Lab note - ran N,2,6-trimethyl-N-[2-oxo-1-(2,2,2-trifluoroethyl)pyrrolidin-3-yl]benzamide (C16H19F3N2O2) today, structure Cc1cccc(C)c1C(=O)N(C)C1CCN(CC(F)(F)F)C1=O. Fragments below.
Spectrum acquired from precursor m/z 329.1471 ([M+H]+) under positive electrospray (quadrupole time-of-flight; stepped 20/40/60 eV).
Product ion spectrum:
77.0386 8 C6H5+
79.0541 9
103.0546 7 C8H7+
105.0702 50 C8H9+
133.0652 100 C9H9O+
Ion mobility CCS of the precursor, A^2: 168.8
